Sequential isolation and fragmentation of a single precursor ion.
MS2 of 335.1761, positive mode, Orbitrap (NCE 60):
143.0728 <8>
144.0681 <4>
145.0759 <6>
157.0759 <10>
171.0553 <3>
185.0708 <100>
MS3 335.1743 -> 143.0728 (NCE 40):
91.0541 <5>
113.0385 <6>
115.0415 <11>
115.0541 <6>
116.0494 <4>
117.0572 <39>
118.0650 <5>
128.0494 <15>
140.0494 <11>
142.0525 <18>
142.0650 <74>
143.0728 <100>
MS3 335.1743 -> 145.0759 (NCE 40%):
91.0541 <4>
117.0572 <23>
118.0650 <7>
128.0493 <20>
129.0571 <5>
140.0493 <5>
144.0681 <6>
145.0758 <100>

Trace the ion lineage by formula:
C21H23N2O2+ -(C11H14NO2)-> C10H9N+
C21H23N2O2+ -(C12H14O2)-> C9H9N2+
{"adduct": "[M+H]+", "formula": "C21H22N2O2", "smiles": "CC(C)(C)c1ccc(OCC(=O)Nc2cccc3ncccc23)cc1"}
